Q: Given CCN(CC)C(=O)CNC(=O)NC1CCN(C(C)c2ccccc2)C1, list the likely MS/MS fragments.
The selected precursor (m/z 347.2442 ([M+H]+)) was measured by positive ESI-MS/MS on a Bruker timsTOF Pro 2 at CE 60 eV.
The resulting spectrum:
mz,intensity,formula
70.065,9,C4H8N+
74.096,11,C4H12N+
77.038,17,C6H5+
79.054,18,C6H7+
103.054,16,C8H7+
105.070,100,C8H9+
113.071,8,C5H9N2O+
CCS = 189.7
